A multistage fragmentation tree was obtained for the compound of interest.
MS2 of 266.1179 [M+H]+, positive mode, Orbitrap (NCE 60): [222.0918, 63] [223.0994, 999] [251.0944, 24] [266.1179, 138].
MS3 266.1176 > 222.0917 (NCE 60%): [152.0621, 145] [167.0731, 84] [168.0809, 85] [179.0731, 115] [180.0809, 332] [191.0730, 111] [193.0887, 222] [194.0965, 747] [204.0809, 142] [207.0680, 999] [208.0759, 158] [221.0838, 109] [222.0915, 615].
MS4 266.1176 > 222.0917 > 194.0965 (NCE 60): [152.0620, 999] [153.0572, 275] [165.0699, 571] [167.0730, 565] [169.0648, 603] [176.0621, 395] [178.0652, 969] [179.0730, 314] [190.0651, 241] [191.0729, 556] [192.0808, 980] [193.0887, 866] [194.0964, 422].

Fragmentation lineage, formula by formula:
C17H16NO2+ -(C2H4O)-> C15H12NO+ -(CO)-> C14H12N+
{"formula": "C17H15NO2", "smiles": "COc1ccc2c(-c3ccc(O)c(C)c3)ccnc2c1"}
